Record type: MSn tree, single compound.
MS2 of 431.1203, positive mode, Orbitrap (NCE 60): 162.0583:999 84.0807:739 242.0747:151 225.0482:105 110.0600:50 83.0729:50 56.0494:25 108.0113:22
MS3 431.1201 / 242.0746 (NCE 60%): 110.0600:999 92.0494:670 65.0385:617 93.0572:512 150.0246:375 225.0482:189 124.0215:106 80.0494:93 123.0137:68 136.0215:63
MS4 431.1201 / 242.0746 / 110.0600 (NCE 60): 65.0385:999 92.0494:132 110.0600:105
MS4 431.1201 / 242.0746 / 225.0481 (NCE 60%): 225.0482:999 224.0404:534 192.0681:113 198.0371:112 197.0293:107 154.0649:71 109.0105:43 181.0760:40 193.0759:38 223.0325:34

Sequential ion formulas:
C20H23N4O3S2+, minus C7H11NO3S gives C13H12N3S+, minus H3N gives C13H9N2S+
Question: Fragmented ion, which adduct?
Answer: [M+H]+
Question: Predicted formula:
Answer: C20H22N4O3S2
Question: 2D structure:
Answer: c1ccc(CN(C(=O)C2CCCCN2S(C)(=O)=O)c2nc3ccccc3s2)nc1
